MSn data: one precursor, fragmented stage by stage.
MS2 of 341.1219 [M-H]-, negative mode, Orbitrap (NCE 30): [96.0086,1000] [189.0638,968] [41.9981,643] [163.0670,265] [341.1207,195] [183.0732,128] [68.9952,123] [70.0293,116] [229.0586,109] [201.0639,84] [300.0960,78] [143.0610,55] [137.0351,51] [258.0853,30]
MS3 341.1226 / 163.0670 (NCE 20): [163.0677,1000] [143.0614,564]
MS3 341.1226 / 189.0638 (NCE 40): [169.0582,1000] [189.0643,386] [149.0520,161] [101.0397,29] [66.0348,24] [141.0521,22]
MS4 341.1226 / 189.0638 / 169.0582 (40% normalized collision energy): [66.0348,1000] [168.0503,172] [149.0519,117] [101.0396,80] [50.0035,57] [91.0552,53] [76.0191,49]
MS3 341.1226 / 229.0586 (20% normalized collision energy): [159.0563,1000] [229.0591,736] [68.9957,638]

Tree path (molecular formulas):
C15H16F3N4O2-, minus C6H8F2N2O2 gives C9H8FN2-
C15H16F3N4O2-, minus C7H8N2O2 gives C8H8F3N2-, minus FH gives C8H7F2N2-
{"formula": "C15H17F3N4O2", "smiles": "Cc1cc(CNC(=O)Cn2nc(C(F)(F)F)c3c2CCCC3)on1"}
